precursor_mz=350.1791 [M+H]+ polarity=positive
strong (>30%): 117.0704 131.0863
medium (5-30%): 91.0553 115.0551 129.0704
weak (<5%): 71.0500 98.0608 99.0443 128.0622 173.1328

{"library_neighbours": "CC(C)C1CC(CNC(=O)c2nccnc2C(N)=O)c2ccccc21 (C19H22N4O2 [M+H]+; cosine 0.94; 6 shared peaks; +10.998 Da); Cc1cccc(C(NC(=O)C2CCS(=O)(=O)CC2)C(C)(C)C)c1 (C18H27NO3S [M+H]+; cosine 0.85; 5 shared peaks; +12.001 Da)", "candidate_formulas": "C12H27N7OS2 (-0.1 ppm), C19H27NO3S (+1.9 ppm), C17H29F2NS2 (+2.5 ppm); 39 CHNOPSFCl formulas within 10 ppm", "formula": "C19H27NO3S", "diagnostic_ions": "91.0553 = benzyl/tropylium", "groups": "amide, sulfone, benzene ring", "smiles": "O=S(C)(=O)C1(C(=O)NCC2CC(C(C)C)c3ccccc32)CCC1", "instrument": "Bruker timsTOF Pro 2", "collision_energy": "40 eV", "ccs": "177.8"}
